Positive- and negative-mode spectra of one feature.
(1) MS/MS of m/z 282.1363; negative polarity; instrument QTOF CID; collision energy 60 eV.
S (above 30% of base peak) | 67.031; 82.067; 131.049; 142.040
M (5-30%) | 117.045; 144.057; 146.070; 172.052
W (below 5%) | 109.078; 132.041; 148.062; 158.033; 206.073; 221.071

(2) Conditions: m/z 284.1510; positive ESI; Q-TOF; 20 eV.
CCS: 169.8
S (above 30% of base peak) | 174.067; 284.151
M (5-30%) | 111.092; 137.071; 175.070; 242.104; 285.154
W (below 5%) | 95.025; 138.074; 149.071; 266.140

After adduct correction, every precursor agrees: 283.1436 from 282.1363 as [M-H]-, 283.1437 from 284.1510 as [M+H]+.
formula	C15H17N5O
fragments	from the [M-H]- precursor, 146.070 C8H8N3-, 144.057 C8H6N3-, 142.040 C8H4N3-, 117.045 C7H5N2-, 67.031 C3H3N2-
smiles	CCCn1nccc1C(=O)Nc1nc2ccccc2n1C
name	N-(1-methyl-1H-1,3-benzodiazol-2-yl)-1-propyl-1H-pyrazole-5-carboxamide
